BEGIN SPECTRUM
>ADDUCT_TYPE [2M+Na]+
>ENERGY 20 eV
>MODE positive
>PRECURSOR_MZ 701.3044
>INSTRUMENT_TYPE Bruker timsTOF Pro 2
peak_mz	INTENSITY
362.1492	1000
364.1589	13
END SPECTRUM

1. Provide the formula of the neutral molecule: C19H21N3O3
